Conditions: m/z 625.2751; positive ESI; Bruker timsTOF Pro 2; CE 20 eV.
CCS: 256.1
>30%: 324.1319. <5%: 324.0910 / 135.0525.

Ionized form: [2M+Na]+. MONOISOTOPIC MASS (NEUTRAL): 301.1426. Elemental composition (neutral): C16H19N3O3. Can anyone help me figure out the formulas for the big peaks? 324.1319 C16H19N3NaO3+. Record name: 3-(4,5-dimethyl-1,3-oxazol-2-yl)-1-[1-(hydroxymethyl)-2,3-dihydro-1H-inden-1-yl]urea. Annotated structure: Cc1nc(NC(=O)NC2(CO)CCc3ccccc32)oc1C.
